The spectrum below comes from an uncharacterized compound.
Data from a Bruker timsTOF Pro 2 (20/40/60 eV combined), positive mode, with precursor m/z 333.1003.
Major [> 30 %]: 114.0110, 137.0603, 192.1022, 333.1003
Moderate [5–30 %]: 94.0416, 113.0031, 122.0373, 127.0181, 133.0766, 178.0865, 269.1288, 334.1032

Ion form [M+H]+; neutral M computed as 333.1003 - 1.0073 = 332.0930.
Of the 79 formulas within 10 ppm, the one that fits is C17H17ClN2O3 (+0.8 ppm, RDBE 10).
My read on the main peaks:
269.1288 C16H17N2O2+, loss of CHClO
192.1022 C11H14NO2+, loss of C6H4ClNO
178.0865 C10H12NO2+, loss of C7H6ClNO
137.0603 C8H9O2+, loss of C9H9ClN2O
133.0766 C8H9N2+, loss of C9H9ClO3
114.0110 C5H5ClN+, loss of C12H13NO3
Pretty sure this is 3-chloro-N-cyclopropyl-N-[(4-hydroxy-3-methoxyphenyl)methyl]pyridine-4-carboxamide, C17H17ClN2O3, SMILES O(C)c1cc(CN(C(=O)c2ccncc2Cl)C2CC2)ccc1O.
